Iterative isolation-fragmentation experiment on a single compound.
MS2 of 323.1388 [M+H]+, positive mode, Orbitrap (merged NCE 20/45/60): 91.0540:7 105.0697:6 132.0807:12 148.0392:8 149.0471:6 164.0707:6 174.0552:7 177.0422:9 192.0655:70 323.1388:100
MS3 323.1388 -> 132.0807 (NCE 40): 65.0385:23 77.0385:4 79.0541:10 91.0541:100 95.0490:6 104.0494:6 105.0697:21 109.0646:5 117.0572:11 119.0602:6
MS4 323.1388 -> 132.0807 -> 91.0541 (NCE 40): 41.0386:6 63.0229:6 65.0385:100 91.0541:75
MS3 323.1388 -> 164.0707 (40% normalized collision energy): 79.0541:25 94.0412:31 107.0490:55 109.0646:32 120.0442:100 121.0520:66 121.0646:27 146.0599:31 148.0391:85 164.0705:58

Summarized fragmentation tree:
C19H19N2O3+ -(C10H9NO3)-> C9H10N+ -(C2H3N)-> C7H7+
C19H19N2O3+ -(C10H9NO)-> C9H10NO2+
What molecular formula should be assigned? C19H18N2O3. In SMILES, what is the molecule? COc1ccc2c(c1OC)C(=O)N1N=C(c3ccc(C)cc3)CC21.
